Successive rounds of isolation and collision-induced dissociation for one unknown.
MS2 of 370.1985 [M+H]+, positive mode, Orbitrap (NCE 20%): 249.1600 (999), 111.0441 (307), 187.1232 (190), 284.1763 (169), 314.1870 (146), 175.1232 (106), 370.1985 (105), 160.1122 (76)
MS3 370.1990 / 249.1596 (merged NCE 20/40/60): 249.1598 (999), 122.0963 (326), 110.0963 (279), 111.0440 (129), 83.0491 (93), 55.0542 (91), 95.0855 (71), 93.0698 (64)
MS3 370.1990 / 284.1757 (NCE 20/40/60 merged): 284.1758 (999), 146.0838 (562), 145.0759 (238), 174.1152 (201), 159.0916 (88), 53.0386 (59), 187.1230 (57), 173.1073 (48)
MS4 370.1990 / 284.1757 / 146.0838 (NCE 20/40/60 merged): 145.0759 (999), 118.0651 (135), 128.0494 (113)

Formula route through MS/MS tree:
C18H24N7O2+, minus C4H3N5 gives C14H21N2O2+
Formula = C18H23N7O2
Smiles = O=C(NCC12CCCC1CN(c1ccc3nnnn3n1)C2)C1=CCOCC1
